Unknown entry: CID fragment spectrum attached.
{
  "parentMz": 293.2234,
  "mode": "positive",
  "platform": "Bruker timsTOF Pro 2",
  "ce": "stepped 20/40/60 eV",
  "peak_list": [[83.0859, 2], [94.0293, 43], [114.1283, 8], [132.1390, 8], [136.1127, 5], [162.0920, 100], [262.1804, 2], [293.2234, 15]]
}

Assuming [M+H]+, what neutral mass results? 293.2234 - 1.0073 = 292.2161 Da.
9 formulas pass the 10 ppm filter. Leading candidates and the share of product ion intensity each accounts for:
C17H28N2O2 +3.6 ppm, 100%
C12H29ClN6 +6.5 ppm, 93%
C10H25FN8O +8.9 ppm, 12%
Assigning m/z 132.1390 as C7H18NO+ works for C17H28N2O2; the same peak has no subformula in C12H29ClN6.
The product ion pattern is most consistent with C17H28N2O2 (mass error +3.6 ppm, RDBE 5).
Annotated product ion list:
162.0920 C10H12NO+, loss of C7H17NO
136.1127 C9H14N+, loss of C8H15NO2
132.1390 C7H18NO+, loss of C10H11NO
114.1283 C7H16N+, loss of C10H13NO2
94.0293 C5H4NO+, loss of C12H25NO
Substructure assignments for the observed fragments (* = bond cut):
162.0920 *C(=O)c1cccn1C1CCCC1
136.1127 *c1cccn1C1CCCC1
132.1390 *N(C)C(CO)CC(C)C
114.1283 *CC(CC(C)C)N(*)C
Record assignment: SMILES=CC(C)CC(CO)N(C)C(=O)c1cccn1C1CCCC1; formula=C17H28N2O2
